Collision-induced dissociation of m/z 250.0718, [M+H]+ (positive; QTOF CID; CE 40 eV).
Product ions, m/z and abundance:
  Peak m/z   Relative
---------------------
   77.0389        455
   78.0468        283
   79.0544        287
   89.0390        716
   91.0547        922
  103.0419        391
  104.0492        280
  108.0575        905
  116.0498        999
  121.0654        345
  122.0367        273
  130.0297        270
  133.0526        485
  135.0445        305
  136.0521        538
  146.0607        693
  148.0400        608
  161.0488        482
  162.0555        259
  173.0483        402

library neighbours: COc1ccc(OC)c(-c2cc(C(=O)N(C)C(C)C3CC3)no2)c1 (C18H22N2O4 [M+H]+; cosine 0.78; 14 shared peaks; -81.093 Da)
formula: C12H11NO5
fragments: 146.0607 C9H8NO+, 136.0521 C8H8O2+, 108.0575 C7H8O+, 91.0547 C7H7+, 89.0390 C7H5+
diagnostic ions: 77.0389 = phenyl
smiles: COc1ccc(OC)c(-c2cc(C(=O)O)no2)c1
